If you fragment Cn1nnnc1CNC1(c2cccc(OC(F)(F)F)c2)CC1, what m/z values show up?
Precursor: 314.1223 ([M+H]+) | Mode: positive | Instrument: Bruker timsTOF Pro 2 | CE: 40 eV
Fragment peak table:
strong (>30%): 109.0455 175.0374
medium (5-30%): 83.0301 115.0550 201.0515 202.0485 230.0795
weak (<5%): 68.9959 103.0552 135.0612
Collision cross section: 171.8
